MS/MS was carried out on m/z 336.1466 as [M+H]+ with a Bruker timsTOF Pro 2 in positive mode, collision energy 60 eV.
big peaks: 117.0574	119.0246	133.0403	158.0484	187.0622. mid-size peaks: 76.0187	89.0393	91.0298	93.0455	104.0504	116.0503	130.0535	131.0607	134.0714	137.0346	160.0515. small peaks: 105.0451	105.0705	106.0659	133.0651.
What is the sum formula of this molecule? C18H17N5O2
Output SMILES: O=C(Nc1ccc(-n2cccn2)nc1)NC1c2ccccc2CC1O
